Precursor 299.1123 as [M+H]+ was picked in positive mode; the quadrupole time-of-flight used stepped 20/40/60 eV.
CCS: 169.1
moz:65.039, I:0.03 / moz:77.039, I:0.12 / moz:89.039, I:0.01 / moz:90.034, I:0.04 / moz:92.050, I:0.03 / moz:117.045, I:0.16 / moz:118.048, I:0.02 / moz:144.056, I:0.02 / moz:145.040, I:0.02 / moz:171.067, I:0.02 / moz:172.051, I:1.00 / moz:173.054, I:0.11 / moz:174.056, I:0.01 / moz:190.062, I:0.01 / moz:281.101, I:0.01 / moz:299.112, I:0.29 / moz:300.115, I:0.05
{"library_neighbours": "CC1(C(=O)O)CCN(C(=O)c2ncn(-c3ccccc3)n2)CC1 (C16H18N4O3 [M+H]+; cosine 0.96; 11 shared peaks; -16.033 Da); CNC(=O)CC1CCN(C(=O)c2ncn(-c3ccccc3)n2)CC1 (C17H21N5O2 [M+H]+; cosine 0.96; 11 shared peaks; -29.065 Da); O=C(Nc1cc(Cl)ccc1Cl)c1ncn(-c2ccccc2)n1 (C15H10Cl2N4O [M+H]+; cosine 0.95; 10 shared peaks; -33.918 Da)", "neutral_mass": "298.1041", "formula": "C13H13F3N4O", "fragments": "172.051 C9H6N3O+; 77.039 C6H5+", "name": "1-phenyl-N-(1,1,1-trifluorobutan-2-yl)-1H-1,2,4-triazole-3-carboxamide", "smiles": "CCC(NC(=O)c1ncn(-c2ccccc2)n1)C(F)(F)F"}
